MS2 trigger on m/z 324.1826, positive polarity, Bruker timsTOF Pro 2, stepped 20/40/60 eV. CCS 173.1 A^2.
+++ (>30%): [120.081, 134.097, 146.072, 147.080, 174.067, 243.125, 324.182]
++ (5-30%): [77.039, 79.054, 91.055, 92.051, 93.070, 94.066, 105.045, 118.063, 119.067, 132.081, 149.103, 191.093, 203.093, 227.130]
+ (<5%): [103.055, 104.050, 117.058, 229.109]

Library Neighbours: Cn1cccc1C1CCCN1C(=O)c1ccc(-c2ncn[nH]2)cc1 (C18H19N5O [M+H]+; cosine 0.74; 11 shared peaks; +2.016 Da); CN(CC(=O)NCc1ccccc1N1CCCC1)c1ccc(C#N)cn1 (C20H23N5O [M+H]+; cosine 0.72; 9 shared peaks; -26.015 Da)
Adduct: [M+H]+
Candidate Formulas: C18H21N5O (+2.2 ppm), C12H23F2N5O3 (-4.9 ppm), C13H21F4N5 (+6.2 ppm); 22 CHNOPSFCl formulas within 10 ppm
Formula: C18H21N5O
Fragments: 174.067 C9H8N3O+; 146.072 C8H8N3+; 134.097 C9H12N+
Groups: amide; pyridine; pyrrolidine; pyrazole
Name: 2-(1-{1,6-dimethyl-1H-pyrazolo[3,4-b]pyridine-4-carbonyl}pyrrolidin-2-yl)-1-methyl-1H-pyrrole
Smiles: Cc1cc(C(=O)N2CCCC2c2cccn2C)c2cnn(C)c2n1
